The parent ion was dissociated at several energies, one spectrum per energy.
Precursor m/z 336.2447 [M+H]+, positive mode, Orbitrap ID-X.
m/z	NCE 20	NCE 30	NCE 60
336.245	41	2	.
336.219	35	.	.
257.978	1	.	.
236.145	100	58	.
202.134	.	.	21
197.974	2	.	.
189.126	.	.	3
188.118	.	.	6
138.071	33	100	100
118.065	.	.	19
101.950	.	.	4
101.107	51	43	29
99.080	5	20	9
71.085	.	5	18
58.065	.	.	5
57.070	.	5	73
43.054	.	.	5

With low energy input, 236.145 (C14H19FNO+) is the prominent product ion; with high energy input, 138.071 (C8H9FN+) is.
Fragment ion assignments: 236.145 C14H19FNO+; 202.134 C12H16N3+; 138.071 C8H9FN+; 118.065 C8H8N+; 101.107 C5H13N2+; 99.080 C6H11O+; 71.085 C5H11+; 57.070 C4H9+
Proposed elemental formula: C19H30FN3O
Translate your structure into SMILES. CN1CCN(C(CNC(=O)CC(C)(C)C)c2ccc(F)cc2)CC1
